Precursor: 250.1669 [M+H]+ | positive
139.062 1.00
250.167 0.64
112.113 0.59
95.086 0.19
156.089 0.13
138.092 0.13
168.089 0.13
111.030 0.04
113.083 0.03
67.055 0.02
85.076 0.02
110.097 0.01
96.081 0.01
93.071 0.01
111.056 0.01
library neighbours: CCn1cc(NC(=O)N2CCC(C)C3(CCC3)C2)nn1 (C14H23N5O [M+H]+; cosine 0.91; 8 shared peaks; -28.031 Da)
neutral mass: 249.1590
candidate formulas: C9H20FN5O2 (-1.9 ppm), C12H19N5O (+2.7 ppm), C10H24N3O2P (-4.0 ppm), C12H27NS2 (+4.5 ppm), C11H23NO5 (+8.0 ppm); 6 CHNOPSFCl formulas within 10 ppm
formula: C12H19N5O
precursor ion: C12H20N5O+
fragments: 168.089 C6H10N5O+, 156.089 C5H10N5O+, 139.062 C5H7N4O+, 138.092 C8H12NO+, 113.083 C4H9N4+, 112.113 C7H14N+, 111.030 C3H3N4O+, 95.086 C7H11+
smiles: CCn1cc(NC(=O)N2CCCC3(CC3)C2)nn1
instrument: Bruker timsTOF Pro 2
collision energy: 20 eV
ccs: 160.5
